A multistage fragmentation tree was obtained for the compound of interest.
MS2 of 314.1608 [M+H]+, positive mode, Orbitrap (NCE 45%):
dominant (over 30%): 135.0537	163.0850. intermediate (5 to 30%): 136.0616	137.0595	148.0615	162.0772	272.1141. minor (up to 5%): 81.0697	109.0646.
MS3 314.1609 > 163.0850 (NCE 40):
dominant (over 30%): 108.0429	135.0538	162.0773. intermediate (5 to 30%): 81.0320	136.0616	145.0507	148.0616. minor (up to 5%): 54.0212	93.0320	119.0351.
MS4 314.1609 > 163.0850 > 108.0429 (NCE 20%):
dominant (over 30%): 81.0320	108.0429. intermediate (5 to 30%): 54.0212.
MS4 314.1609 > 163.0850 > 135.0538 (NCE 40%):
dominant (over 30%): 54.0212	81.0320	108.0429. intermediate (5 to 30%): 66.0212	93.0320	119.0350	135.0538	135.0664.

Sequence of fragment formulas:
C16H20N5O2+ -(C9H11O2)-> C7H9N5+ -(C3H5N)-> C4H4N4+
C16H20N5O2+ -(C9H11O2)-> C7H9N5+ -(C2H4)-> C5H5N5+
{"formula": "C16H19N5O2", "smiles": "c1cc(OCCn2cnc3c(N)ncnc32)ccc1OC(C)C"}
